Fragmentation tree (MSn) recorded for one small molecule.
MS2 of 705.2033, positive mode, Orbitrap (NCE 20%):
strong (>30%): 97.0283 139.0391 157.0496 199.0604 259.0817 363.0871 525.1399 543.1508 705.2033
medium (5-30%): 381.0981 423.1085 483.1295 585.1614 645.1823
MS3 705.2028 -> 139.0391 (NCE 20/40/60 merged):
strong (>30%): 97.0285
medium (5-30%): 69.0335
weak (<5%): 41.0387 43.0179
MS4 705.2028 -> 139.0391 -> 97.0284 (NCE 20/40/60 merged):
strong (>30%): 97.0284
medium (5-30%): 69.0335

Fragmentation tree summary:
C33H37O17+ -(C26H30O14)-> C7H7O3+ -(C2H2O)-> C5H5O2+
1. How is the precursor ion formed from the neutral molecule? [M+H]+
2. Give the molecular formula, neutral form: C33H36O17
3. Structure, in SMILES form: C1(Oc2ccc(-c3cc(=O)c4c(OC)c(C5OCC(OC(C)=O)C(OC(C)=O)C5OC(C)=O)c(O)cc4o3)cc2)OC(CO)C(O)C(O)C1O
